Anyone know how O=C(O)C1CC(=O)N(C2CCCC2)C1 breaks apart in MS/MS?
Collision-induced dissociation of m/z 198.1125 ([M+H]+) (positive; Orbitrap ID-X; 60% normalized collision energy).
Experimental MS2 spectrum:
mass/charge	Relative
41.0385	511
56.0493	314
68.0492	143
69.0696	482
84.0441	999
86.0035	156
97.0520	179
138.0912	150
